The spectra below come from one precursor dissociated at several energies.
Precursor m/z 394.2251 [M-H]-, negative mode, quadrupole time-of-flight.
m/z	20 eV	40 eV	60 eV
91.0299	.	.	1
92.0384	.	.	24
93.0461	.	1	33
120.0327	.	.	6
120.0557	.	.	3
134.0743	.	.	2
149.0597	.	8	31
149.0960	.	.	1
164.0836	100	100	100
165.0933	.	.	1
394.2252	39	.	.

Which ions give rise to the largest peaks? 164.0836 C8H10N3O-; 93.0461 C5H5N2-; 92.0384 C5H4N2-. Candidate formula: C22H29N5O2. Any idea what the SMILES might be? CN(C)C(=O)c1cc(NC(=O)NCC2CCCN(Cc3ccccc3)C2)ccn1.
